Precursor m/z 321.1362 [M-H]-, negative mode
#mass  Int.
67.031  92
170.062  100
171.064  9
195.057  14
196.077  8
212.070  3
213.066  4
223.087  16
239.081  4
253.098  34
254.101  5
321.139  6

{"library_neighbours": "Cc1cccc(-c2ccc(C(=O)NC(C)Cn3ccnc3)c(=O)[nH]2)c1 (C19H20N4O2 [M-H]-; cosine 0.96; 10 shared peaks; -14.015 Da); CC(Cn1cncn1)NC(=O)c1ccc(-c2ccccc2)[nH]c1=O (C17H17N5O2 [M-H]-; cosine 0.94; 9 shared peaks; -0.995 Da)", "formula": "C18H18N4O2", "smiles": "CC(Cn1ccnc1)NC(=O)c1ccc(-c2ccccc2)[nH]c1=O", "name": "N-[1-(1H-imidazol-1-yl)propan-2-yl]-2-oxo-6-phenyl-1,2-dihydropyridine-3-carboxamide", "instrument": "Bruker timsTOF Pro 2", "collision_energy": "40 eV", "ccs": "184.0"}
